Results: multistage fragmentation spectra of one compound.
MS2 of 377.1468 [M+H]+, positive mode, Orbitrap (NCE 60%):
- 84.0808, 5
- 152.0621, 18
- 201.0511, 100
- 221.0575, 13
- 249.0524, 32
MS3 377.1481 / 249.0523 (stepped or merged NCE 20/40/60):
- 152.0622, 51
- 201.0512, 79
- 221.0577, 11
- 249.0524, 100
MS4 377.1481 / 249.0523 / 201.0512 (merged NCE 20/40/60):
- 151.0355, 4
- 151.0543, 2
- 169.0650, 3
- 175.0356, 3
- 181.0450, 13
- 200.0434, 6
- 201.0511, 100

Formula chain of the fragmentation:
C20H20F3N2O2+, minus C6H12N2O gives C14H8F3O+, minus CHFO gives C13H7F2+
formula	C20H19F3N2O2
smiles	c1cc(-c2ccccc2C(=O)NC2CCCCNC2=O)ccc1C(F)(F)F
